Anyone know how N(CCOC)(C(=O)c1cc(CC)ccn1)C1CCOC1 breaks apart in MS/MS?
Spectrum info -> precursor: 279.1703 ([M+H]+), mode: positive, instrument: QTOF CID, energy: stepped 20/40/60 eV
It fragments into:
{77.039 19, 79.055 17, 106.066 92, 118.053 3, 124.076 5, 128.107 7, 133.077 16, 134.060 8, 177.103 36, 209.129 9, 247.145 40, 279.171 100}
CCS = 166.1
